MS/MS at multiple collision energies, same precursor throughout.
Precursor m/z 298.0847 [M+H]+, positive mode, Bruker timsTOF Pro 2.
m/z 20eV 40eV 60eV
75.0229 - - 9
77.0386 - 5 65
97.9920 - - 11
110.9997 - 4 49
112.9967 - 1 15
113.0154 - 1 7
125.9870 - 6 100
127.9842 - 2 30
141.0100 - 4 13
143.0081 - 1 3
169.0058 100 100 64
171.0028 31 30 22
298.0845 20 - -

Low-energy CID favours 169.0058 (C8H6ClO2+), whereas high-energy CID favours 125.9870 (C6H3ClO+).
Question: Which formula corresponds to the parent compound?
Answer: C14H16ClNO4
Question: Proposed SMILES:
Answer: COc1ccc(C(=O)N2CCC(C(=O)O)CC2)c(Cl)c1
Question: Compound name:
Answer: 1-(2-chloro-4-methoxybenzoyl)piperidine-4-carboxylic acid
